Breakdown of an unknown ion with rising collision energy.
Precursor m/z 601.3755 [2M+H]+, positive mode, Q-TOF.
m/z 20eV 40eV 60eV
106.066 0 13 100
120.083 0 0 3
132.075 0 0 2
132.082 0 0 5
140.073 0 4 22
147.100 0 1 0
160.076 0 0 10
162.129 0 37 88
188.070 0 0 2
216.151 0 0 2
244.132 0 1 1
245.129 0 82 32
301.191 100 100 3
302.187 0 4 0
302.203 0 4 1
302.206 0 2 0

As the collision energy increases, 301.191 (C18H25N2O2+) gives way to 106.066 (C7H8N+) as the dominant ion.
Question: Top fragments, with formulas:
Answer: 301.191 C18H25N2O2+, 245.129 C14H17N2O2+, 162.129 C11H16N+, 160.076 C10H10NO+, 140.073 C7H10NO2+, 106.066 C7H8N+
Question: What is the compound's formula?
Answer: C18H24N2O2
Question: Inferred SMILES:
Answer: C(=O)(NC1CC1)C1CC(=O)N(c2ccccc2C(C)CC)C1
Question: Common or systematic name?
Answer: 1-[2-(butan-2-yl)phenyl]-N-cyclopropyl-5-oxopyrrolidine-3-carboxamide
